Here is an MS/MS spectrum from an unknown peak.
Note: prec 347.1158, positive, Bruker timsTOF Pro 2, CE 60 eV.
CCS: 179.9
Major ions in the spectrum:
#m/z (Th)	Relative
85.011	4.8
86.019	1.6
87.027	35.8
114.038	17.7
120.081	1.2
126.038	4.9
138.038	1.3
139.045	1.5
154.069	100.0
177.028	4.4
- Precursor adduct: [M+H]+
- Assigned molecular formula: C14H17F3N4OS
- Write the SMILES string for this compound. Cc1nc(C(C)(C)NC(=O)c2cc(C(F)(F)F)n(C)n2)sc1C
